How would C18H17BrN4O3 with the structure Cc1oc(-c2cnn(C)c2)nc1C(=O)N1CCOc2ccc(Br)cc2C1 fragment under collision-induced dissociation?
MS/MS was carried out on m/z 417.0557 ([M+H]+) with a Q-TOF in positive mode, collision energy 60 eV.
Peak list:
Mz: [233.1044, 191.0937, 190.0616, 189.0777, 162.0677, 161.0827, 148.0514, 147.0675, 120.0564, 109.0402, 108.0565, 93.0459]
height: [0.03, 0.02, 0.22, 0.53, 0.17, 0.09, 0.30, 0.14, 1.00, 0.05, 0.03, 0.06]
assignment: ["C11H13N4O2+", "C9H11N4O+", "C9H8N3O2+", "C9H9N4O+", "C8H8N3O+", "C8H9N4+", "C7H6N3O+", "C7H7N4+", "C6H6N3+", "C5H5N2O+", null, "C5H5N2+"]
